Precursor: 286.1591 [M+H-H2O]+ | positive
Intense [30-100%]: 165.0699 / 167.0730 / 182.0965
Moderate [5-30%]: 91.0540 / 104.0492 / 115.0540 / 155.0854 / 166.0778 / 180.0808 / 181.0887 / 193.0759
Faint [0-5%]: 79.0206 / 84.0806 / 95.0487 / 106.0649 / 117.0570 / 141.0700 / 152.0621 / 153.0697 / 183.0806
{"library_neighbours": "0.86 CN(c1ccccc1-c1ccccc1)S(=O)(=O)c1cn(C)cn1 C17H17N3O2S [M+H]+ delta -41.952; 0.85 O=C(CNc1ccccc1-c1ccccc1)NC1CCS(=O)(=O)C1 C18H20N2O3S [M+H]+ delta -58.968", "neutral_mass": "303.1623", "candidate_formulas": "C21H21NO (+0.2 ppm), C13H23ClFN5 (-0.7 ppm), C11H19F2N7O (+1.6 ppm), C9H24F2N5O2P (-3.9 ppm); 10 CHNOPSFCl formulas within 5 ppm", "formula": "C21H21NO", "groups": "alcohol, aniline nitrogen, benzene ring", "smiles": "OC(CC(Nc1ccccc1)c1ccccc1)c1ccccc1", "instrument": "Orbitrap ID-X", "collision_energy": "NCE 60%"}
